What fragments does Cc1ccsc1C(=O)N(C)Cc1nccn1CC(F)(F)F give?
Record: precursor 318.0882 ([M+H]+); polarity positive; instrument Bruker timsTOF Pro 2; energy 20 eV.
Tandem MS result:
s, above 30% of base peak: 125.006, 163.048, 318.089 | w, below 5%: 261.068
CCS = 166.4
